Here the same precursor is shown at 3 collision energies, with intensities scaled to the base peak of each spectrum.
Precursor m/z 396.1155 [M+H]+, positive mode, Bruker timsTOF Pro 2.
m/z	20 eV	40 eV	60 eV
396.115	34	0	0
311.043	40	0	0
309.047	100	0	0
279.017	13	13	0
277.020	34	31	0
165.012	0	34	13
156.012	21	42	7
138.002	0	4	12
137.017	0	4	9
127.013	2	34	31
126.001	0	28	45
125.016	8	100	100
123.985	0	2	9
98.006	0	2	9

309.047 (C14H14ClN2O2S+) dominates at low energy and 125.016 (C7H6Cl+) at high energy.
Fragments	309.047 C14H14ClN2O2S+; 277.020 C13H10ClN2OS+; 165.012 C7H5N2OS+; 156.012 C6H6NO2S+; 138.002 C6H4NOS+; 126.001 C5H4NOS+; 125.016 C7H6Cl+
Formula	C18H22ClN3O3S
Smiles	COCc1ncsc1C(=O)NCC(c1ccc(Cl)cc1)N1CCOCC1
